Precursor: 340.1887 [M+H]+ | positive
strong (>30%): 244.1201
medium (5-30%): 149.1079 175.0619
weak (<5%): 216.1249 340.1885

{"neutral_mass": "339.1808", "candidate_formulas": "C17H21N7O (+2.0 ppm), C16H25F4NO2 (-2.1 ppm), C12H21F4N7 (+5.8 ppm), C18H26FNO4 (-9.3 ppm); 34 CHNOPSFCl formulas within 10 ppm", "formula": "C17H21N7O", "smiles": "Cc1cc(C)n2nc(C(=O)N3CCCC3c3cn(C)nc3C)nc2n1", "instrument": "Bruker timsTOF Pro 2", "collision_energy": "20 eV", "ccs": "178.2"}
